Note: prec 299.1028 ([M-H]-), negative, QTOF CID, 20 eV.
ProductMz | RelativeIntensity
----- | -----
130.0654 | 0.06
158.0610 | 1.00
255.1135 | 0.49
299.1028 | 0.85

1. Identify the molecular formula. C16H16N2O4
2. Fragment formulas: 255.1135 C15H15N2O2-, 158.0610 C10H8NO-, 130.0654 C9H8N-
3. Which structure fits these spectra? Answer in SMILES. Cc1ccc(-c2ocnc2C(=O)N2CCC(C(=O)O)C2)cc1
